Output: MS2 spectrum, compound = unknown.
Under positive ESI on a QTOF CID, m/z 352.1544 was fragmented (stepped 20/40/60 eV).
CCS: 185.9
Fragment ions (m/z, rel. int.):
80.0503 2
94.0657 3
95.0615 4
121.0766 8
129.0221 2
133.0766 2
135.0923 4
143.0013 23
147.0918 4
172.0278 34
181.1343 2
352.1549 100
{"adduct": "[M+H]+", "neutral_mass": "351.1462", "precursor_ion": "C16H23ClN5O2+", "fragments": "172.0278 C6H7ClN3O+; 147.0918 C9H11N2+; 143.0013 C5H4ClN2O+; 135.0923 C8H11N2+; 121.0766 C7H9N2+; 95.0615 C5H7N2+", "formula": "C16H22ClN5O2", "rdbe": "8", "groups": "methoxy; pyrrolidine; pyrazole; pyrimidine; aryl chloride", "smiles": "CCOCC1CN(c2nc(OC)ncc2Cl)CC1c1cnn(C)c1"}
